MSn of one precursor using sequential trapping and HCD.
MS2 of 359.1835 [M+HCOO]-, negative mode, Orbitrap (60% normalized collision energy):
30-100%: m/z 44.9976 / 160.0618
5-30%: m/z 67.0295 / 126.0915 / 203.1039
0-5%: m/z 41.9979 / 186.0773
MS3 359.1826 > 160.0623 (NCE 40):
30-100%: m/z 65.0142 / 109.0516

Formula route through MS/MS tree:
C17H23N6O3- -(C10H17NO3)-> C7H6N5-
Give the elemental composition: C16H22N6O. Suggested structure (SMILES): O=C(NCCNc1ccc(-n2cccn2)nn1)C1CCCCC1. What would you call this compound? N-(2-((6-(1H-pyrazol-1-yl)pyridazin-3-yl)amino)ethyl)cyclohexanecarboxamide.
